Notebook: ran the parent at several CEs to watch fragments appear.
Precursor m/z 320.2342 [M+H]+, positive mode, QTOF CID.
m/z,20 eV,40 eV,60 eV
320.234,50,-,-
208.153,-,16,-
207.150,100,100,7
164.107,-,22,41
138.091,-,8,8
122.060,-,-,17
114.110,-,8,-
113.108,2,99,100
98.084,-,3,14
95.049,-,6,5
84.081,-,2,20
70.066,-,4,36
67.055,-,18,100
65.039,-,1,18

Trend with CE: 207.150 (C12H19N2O+) dominant early, 67.055 (C5H7+) dominant late.
Formula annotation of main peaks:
207.150 C12H19N2O+; 164.107 C10H14NO+; 122.060 C7H8NO+; 113.108 C6H13N2+; 98.084 C5H10N2+; 84.081 C5H10N+; 70.066 C4H8N+; 67.055 C5H7+
Which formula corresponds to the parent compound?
C18H29N3O2
Structure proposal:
CC(C(=O)N1CCCCC1)N1CCN(C(=O)C2CC=CC2)CC1
What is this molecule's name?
2-[4-(cyclopent-3-ene-1-carbonyl)piperazin-1-yl]-1-(piperidin-1-yl)propan-1-one
